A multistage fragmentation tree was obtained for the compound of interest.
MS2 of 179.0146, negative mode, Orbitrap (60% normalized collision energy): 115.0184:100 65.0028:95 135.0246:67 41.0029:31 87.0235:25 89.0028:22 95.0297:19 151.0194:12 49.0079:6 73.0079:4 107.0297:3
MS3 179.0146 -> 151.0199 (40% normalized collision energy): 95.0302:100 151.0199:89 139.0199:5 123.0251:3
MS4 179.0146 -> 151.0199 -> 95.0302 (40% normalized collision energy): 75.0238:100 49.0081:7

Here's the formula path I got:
C9H4FO3- -(CO)-> C8H4FO2- -(C2O2)-> C6H4F-
adduct	[M-H]-
formula	C9H5FO3
smiles	O=C(O)c1coc2ccc(F)cc12
